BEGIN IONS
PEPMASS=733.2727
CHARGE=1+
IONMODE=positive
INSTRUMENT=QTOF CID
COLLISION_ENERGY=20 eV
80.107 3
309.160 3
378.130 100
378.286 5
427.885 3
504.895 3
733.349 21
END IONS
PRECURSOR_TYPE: [2M+Na]+. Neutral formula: C20H21NO5. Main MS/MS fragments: 378.130 C20H21NNaO5+. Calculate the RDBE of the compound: 11.
